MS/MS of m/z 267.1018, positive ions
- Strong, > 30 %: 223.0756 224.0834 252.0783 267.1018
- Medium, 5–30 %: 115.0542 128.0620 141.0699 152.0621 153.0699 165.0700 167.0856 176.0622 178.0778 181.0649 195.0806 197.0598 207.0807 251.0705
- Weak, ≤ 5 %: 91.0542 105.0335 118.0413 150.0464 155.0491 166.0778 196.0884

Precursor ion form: [M]+
Proposed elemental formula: C17H15O3+
Formula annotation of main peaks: 252.0783 C16H12O3+; 251.0705 C16H11O3+; 224.0834 C15H12O2+; 223.0756 C15H11O2+; 115.0542 C9H7+
Which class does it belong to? Flavonoids / O-methylated flavonoids
Natural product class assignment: Shikimates and Phenylpropanoids; Flavonoids
Structure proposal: COc1c(C)c(O)cc2[o+]c(-c3ccccc3)ccc12
Q: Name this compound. Dracorhodin
Which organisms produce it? Calamus draco
Which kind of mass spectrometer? Orbitrap ID-X, MSn scans merged into one pseudo-MS2
CE: NCE 20/40/45/60 merged
